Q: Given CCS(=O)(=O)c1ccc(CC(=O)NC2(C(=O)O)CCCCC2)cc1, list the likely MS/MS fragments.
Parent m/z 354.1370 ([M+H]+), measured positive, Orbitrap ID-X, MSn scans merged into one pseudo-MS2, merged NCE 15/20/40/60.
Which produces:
51.0229: 0.074 [C4H3+]
56.0494: 0.065 [C3H6N+]
78.0337: 0.097
81.0697: 0.095 [C6H9+]
96.0441: 0.032 [C5H6NO+]
98.0963: 1.000 [C6H12N+]
106.0286: 0.210
107.0489: 0.218 [C7H7O+]
108.0442: 0.031 [C6H6NO+]
112.0391: 0.027 [C5H6NO2+]
144.1018: 0.149 [C7H14NO2+]
276.1345: 0.190
308.1318: 0.520 [C16H22NO3S+]
336.1263: 0.021 [C17H22NO4S+]
354.1368: 0.051 [C17H24NO5S+]
